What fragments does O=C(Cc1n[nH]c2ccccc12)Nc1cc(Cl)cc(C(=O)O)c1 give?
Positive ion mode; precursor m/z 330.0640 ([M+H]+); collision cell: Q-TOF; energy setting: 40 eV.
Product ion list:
77.039		3.7,
104.050		7.1,
126.011		5.4,
131.060		100.0,
154.006		5.9,
159.055		2.5
CCS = 184.2
